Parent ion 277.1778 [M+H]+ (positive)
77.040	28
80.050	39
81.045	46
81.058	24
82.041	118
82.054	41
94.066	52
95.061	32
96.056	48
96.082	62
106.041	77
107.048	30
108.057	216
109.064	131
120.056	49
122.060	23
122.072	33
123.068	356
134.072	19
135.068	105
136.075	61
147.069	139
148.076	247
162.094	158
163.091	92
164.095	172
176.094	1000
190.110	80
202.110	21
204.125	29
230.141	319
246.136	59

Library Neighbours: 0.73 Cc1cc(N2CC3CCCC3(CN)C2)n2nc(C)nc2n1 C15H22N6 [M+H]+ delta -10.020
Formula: C13H20N6O
Fragments: 246.136 C12H16N5O+, 230.141 C12H16N5+, 190.110 C9H12N5+, 176.094 C8H10N5+, 164.095 C7H10N5+, 147.069 C7H7N4+, 135.068 C6H7N4+, 96.082 C6H10N+
Smiles: Cc1cc(N2CCC(O)(CN)CC2)n2nc(C)nc2n1
Instrument: Bruker timsTOF Pro 2
Collision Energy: 60 eV
Ccs: 165.4
